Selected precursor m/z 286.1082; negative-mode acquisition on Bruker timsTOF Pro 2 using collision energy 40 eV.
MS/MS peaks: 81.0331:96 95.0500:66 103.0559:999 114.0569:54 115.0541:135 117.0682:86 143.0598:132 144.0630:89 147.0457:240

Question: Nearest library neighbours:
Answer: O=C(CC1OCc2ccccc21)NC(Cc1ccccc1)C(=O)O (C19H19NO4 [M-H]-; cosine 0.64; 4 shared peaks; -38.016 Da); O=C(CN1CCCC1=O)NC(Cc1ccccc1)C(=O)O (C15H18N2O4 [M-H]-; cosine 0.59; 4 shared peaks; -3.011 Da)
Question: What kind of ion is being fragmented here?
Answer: [M-H]-
Question: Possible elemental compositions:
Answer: C16H17NO4 (-1.0 ppm), C6H19Cl2N9 (+5.0 ppm), C17H13N5 (-5.6 ppm), C9H22NO7P (+7.3 ppm); 30 CHNOPSFCl formulas within 10 ppm
Question: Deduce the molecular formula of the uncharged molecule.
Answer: C16H17NO4
Question: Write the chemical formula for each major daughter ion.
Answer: 147.0457 C9H7O2-; 143.0598 C6H9NO3-; 115.0541 C9H7-; 114.0569 C5H8NO2-; 103.0559 C8H7-; 95.0500 C6H7O-; 81.0331 C5H5O-
Question: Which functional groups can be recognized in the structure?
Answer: lactone, amide, benzene ring
Question: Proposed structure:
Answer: O=C(CC1OC(=O)c2ccccc21)NC1COC2(CC2)C1
